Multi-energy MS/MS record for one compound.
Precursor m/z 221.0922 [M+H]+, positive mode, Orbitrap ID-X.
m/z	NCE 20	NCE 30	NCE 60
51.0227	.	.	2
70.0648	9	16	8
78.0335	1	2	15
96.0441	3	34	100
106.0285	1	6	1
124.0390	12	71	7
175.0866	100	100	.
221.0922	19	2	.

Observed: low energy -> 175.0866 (C10H11N2O+) base peak; high energy -> 96.0441 (C5H6NO+) base peak.
Annotate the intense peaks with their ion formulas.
175.0866 C10H11N2O+, 124.0390 C6H6NO2+, 96.0441 C5H6NO+, 78.0335 C5H4N+, 70.0648 C4H8N+
MolecularFormula:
C11H12N2O3
Inferred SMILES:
C(=O)(c1ccccn1)N1CCCC1C(=O)O
